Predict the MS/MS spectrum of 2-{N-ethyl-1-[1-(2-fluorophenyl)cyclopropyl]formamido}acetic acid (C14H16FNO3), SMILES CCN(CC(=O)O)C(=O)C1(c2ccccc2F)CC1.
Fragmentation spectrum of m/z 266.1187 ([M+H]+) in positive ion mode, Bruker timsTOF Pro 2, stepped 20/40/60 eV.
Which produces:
83.031 = 3 / 109.046 = 27 C7H6F+
115.055 = 43 / 133.046 = 27 C9H6F+
135.061 = 100 C9H8F+ / 163.056 = 11 C10H8FO+
CCS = 154.4
